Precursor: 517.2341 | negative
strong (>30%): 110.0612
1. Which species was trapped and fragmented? [2M-H]-
2. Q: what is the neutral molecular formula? C15H17NO3
3. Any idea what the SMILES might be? O=C(O)Cc1ccc(CNC(=O)C2CC=CC2)cc1
4. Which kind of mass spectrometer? Bruker timsTOF Pro 2
5. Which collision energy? 60 eV
6. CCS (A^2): 224.7
